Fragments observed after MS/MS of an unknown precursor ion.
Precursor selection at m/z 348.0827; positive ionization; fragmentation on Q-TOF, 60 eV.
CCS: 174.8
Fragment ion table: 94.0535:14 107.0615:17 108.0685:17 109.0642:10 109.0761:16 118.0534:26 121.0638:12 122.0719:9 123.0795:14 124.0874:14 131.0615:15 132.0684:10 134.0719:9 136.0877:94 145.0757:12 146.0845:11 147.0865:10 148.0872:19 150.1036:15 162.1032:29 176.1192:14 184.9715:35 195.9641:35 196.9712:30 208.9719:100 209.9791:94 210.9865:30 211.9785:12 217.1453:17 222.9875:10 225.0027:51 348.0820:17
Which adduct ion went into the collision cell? [M+H]+
Formula: C15H18BrN5
Resolved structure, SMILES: CCc1cc(N2CCCC(c3ncc(Br)cn3)C2)ncn1
Name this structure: 4-[3-(5-bromopyrimidin-2-yl)piperidin-1-yl]-6-ethylpyrimidine
